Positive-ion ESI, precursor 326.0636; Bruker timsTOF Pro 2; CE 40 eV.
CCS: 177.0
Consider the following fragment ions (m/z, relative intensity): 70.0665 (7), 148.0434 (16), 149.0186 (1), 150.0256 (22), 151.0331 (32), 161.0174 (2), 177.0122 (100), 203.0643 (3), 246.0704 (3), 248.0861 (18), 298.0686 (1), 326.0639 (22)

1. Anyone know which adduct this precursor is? [M+H]+
2. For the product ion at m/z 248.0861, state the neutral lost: CH2O2S
3. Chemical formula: C13H15N3O3S2
4. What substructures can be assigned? amide; sulfonamide; benzene ring; pyrrolidine; thiazole
5. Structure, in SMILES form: CS(=O)(=O)N1CCCC1C(=O)Nc1ccc2ncsc2c1
